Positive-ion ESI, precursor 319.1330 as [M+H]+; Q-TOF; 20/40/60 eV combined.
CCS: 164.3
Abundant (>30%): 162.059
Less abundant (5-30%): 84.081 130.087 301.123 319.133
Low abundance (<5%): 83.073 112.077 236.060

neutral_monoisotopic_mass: 318.1249. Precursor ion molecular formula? C13H23N2O5S+. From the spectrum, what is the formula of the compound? C13H22N2O5S. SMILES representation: C1(C(=O)O)CCCN(C(=O)C2CCCCN2S(C)(=O)=O)C1. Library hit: 1-(1-methanesulfonylpiperidine-2-carbonyl)piperidine-3-carboxylic acid.
